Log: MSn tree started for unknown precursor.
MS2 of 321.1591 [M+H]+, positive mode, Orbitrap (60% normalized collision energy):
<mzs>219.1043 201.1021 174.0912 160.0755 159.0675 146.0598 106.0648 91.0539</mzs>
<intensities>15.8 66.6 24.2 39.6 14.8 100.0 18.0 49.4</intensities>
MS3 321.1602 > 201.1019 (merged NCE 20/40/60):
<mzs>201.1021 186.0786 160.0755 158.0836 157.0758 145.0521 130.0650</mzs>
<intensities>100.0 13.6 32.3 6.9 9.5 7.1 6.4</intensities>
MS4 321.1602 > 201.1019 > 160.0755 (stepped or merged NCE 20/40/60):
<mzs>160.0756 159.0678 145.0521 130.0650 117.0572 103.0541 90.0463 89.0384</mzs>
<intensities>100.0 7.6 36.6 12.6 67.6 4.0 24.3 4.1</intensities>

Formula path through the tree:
C20H21N2O2+ -(C8H8O)-> C12H13N2O+ -(C2H3N)-> C10H10NO+
Question: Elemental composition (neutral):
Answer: C20H20N2O2
Question: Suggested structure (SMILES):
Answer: COc1ccc2c(c1)C1=NN(C(C)=O)C(c3ccccc3)C1CC2
